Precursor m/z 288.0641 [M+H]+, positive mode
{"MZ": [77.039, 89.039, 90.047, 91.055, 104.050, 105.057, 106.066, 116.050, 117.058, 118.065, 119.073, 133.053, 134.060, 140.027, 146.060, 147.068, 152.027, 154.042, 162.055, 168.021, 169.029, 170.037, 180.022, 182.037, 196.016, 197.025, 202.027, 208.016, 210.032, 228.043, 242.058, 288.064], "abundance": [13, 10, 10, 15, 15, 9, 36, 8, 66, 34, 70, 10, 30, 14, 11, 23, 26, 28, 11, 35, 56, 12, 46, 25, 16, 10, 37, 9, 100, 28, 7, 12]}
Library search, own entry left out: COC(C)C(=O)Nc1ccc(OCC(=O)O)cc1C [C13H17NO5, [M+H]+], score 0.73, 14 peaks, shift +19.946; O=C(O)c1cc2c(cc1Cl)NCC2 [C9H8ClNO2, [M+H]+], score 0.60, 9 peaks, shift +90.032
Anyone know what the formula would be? C12H14ClNO5
Report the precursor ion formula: C12H15ClNO5+
Assigned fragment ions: 210.032 C10H9ClNO2+, 202.027 C8H9ClNO3+, 180.022 C9H7ClNO+
Groups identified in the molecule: carboxylic acid, amide, methoxy, benzene ring, aryl chloride
Output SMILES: COC(C)C(=O)Nc1ccc(OCC(=O)O)c(Cl)c1
Annotated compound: 2-[2-chloro-4-(2-methoxypropanamido)phenoxy]acetic acid
Which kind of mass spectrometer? Bruker timsTOF Pro 2
Energy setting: stepped 20/40/60 eV
CCS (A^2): 167.7
